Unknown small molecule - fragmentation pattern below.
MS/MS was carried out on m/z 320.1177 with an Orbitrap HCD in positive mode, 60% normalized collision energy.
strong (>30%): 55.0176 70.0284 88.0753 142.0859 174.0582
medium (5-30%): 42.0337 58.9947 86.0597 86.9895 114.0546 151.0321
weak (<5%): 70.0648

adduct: [M+H]+
formula: C14H17N5O2S
smiles: O=C(CCSc1nnnn1-c1ccccc1)N1CCOCC1
name: 4-{3-[(1-phenyl-1H-tetrazol-5-yl)thio]propanoyl}morpholine
